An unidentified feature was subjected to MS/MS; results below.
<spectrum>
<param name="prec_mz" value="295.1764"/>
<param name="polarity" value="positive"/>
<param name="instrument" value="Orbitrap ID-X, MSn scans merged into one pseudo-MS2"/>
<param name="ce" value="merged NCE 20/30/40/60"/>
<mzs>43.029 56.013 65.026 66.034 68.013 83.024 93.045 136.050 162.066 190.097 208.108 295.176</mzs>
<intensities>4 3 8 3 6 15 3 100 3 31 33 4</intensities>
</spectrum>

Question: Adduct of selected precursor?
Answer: [M+H]+
Question: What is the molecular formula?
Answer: C14H22N4O3
Question: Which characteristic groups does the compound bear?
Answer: urea, pyrazole
Question: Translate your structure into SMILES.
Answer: Cn1nc(C2CCCOC2)cc1NC(=O)N1CCCCO1
